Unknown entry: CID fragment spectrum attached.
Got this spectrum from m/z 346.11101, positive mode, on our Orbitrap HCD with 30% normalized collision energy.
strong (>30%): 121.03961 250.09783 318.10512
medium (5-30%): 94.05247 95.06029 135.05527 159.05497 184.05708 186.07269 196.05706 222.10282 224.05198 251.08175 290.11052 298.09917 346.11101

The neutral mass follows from [M+H]+ as 346.11101 - 1.0073 = 345.1037 Da.
Tolerance 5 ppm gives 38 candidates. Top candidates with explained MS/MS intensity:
C16H13F2N5O2 0.0 ppm, 100%
C8H15ClF3N9O -0.8 ppm, 80%
C17H17FN3O2P -1.5 ppm, 82%
C18H17ClFN3O -2.0 ppm, 85%
Going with C16H13F2N5O2 here - most fragments fit it, 0.0 ppm off, RDBE 12.
Fragment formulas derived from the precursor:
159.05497 C9H7N2O+, loss of C7H7F2N3O
121.03961 C6H5N2O+, loss of C10H9F2N3O
95.06029 C5H7N2+, loss of C11H7F2N3O2
It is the C16H13F2N5O2 compound drawn as Cc1c(C(=O)Nc2cccnc2)nnn1-c1ccc(OC(F)F)cc1.
